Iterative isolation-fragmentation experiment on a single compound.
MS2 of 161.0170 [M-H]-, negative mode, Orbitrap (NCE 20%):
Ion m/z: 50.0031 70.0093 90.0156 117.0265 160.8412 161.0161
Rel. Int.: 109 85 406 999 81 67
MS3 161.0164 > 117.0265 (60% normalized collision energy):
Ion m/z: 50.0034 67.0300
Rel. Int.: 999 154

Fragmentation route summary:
C5H3F2N2O2- -(CO2)-> C4H3F2N2-
formula: C5H4F2N2O2
smiles: O=C(O)c1ccnn1C(F)F
